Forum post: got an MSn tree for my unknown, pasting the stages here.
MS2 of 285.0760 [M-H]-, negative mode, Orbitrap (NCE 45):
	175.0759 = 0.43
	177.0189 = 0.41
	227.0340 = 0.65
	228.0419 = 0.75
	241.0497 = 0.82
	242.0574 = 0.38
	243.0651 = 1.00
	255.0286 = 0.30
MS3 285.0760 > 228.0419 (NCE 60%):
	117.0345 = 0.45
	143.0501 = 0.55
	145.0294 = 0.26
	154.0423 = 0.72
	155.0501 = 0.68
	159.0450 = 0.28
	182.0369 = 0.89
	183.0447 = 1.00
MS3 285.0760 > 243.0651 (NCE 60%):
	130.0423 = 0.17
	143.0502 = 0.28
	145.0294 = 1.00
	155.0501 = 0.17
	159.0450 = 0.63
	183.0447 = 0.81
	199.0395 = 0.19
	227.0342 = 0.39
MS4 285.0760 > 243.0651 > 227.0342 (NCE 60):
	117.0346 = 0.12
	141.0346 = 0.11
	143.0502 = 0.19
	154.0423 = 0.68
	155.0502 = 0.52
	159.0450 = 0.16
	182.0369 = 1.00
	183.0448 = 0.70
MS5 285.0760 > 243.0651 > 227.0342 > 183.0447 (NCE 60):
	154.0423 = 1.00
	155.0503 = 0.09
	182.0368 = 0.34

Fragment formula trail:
C16H13O5- -(C3H5O)-> C13H8O4-
C16H13O5- -(C2H2O)-> C14H11O4- -(CH4)-> C13H7O4- -(CO2)-> C12H7O2-
Formula	C16H14O5
Np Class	Shikimates and Phenylpropanoids / Flavonoids / Neoflavonoids
Smiles	COc1ccc(C2CC(=O)Oc3cc(O)cc(O)c32)cc1
Name	(4R)-5,7-dihydroxy-4-(4-methoxyphenyl)-3,4-dihydro-2H-1-benzopyran-2-one
